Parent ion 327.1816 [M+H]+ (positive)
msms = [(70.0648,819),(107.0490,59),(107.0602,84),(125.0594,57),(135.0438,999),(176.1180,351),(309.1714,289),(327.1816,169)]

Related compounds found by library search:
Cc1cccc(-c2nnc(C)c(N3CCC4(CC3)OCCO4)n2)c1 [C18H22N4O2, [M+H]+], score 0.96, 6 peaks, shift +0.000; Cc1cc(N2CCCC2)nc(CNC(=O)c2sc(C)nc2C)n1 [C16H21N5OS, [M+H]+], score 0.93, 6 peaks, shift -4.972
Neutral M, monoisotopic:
326.1743
Formulas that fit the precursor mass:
C18H22N4O2 (+0.1 ppm), C9H24FN8O2P (-0.2 ppm), C15H31FO2S2 (-1.9 ppm), C11H22N10S (-2.0 ppm), C13H22F4N4O (+4.1 ppm); 18 CHNOPSFCl formulas within 5 ppm
Molecular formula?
C18H22N4O2
Write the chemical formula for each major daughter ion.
309.1714 C18H21N4O+, 176.1180 C10H14N3+, 135.0438 C8H7O2+, 107.0602 C6H7N2+, 107.0490 C7H7O+, 70.0648 C4H8N+
What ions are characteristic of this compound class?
135.0438 = methylenedioxybenzyl or methoxybenzoyl; 70.0648 = pyrrolinium (proline/pyrrolidine immonium)
SMILES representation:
n1c(N2CCCC2)cc(C)nc1CNC(=O)c1cccc(OC)c1
Instrument:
Orbitrap ID-X
Collision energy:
NCE 45
